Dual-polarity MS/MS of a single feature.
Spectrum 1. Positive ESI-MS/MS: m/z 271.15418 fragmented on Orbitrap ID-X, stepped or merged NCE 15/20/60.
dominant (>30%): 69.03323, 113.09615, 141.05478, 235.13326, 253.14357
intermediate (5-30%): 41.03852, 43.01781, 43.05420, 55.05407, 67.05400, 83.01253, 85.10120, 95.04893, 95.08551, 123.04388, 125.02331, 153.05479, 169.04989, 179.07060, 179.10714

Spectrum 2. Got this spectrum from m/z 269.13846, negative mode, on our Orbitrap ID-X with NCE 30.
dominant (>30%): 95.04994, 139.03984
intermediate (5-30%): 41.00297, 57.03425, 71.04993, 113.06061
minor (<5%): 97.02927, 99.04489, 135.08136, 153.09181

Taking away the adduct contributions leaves 270.1469 from 271.15418 as [M+H]+; 270.1457 from 269.13846 as [M-H]-.
Question: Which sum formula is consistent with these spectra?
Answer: C14H22O5
Question: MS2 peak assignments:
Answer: from the [M+H]+ precursor, 253.14357 C14H21O4+, 235.13326 C14H19O3+, 141.05478 C7H9O3+, 113.09615 C7H13O+, 69.03323 C4H5O+
Question: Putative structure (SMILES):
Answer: Cc1c(O)cc(CC(O)C(C)C(O)C(C)C)oc1=O
